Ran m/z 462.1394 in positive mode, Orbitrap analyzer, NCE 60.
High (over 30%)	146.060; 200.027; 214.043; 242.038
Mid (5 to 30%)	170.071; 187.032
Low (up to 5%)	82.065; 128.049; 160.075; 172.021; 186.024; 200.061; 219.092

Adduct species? [M+H]+. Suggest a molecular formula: C24H20FN5O2S. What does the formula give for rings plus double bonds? 17. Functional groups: amide, thioether, benzene ring, pyridine, piperidine, aryl fluoride. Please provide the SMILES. O=C(CSc1nnc2ccc3ccccc3n12)N1CCC(c2noc3ccc(F)cc23)CC1.
